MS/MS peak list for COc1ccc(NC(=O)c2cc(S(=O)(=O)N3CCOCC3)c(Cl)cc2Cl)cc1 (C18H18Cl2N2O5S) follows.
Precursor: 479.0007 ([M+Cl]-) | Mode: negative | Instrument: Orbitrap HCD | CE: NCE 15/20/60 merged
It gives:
(64.970 35)
(144.961 57)
(160.956 83)
(208.923 66)
(293.976 235)
(443.024 999)
(479.001 88)
